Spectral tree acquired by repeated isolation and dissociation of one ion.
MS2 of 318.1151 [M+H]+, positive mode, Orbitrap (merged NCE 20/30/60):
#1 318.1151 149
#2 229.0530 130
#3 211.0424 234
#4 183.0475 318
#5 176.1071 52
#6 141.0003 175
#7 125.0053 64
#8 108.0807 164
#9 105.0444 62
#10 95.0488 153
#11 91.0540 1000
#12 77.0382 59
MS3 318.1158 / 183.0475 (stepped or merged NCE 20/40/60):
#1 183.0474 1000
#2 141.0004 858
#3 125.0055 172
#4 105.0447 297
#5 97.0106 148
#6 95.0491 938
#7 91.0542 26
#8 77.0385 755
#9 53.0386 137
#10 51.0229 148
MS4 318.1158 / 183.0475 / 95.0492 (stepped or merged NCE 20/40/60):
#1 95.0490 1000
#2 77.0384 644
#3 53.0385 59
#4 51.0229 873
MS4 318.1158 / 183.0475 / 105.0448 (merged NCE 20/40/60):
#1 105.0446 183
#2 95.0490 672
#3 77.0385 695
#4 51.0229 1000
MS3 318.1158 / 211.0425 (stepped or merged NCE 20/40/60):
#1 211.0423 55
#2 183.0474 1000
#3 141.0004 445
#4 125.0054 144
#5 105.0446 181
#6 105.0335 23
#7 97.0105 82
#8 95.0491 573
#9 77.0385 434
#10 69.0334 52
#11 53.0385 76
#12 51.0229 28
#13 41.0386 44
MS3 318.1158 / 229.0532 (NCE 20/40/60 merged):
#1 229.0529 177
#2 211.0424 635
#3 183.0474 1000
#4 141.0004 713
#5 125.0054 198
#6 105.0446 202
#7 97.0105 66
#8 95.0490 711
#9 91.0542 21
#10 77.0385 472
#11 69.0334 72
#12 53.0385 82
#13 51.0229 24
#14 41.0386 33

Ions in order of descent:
C17H20NO3S+, minus C8H9NO gives C9H11O2S+
C17H20NO3S+, minus C7H9N gives C10H11O3S+
Q: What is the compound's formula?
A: C17H19NO3S
Q: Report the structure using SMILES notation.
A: O=C(CCCS(=O)(=O)c1ccccc1)NCc1ccccc1
